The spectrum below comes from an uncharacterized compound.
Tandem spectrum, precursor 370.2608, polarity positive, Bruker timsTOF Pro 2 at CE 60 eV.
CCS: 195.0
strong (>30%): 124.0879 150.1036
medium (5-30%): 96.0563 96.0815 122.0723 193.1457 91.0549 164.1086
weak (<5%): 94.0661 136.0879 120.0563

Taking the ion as [M+H]+, the neutral mass is 370.2608 - 1.0073 = 369.2535 Da.
Elemental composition C21H31N5O (+1.8 ppm, RDBE 9), picked from 19 formulas within 10 ppm.
What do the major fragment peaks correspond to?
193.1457 C10H17N4+, loss of C11H15NO
150.1036 C8H12N3+, loss of C13H20N2O
124.0879 C6H10N3+, loss of C15H22N2O
122.0723 C6H8N3+, loss of C15H24N2O
96.0815 C6H10N+, loss of C15H22N4O
96.0563 C4H6N3+, loss of C17H26N2O
91.0549 C7H7+, loss of C14H25N5O; benzyl/tropylium
Annotated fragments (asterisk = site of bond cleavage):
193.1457 *CN1CCCC(c2nncn2CC)C1
96.0815 *CN1CCCC(*)C1
96.0563 *c1nncn1CC
91.0549 *Cc1ccccc1
Top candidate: N-benzyl-2-[3-(4-ethyl-4H-1,2,4-triazol-3-yl)piperidin-1-yl]-N-(propan-2-yl)acetamide, C21H31N5O, SMILES CCn1cnnc1C1CCCN(CC(=O)N(Cc2ccccc2)C(C)C)C1
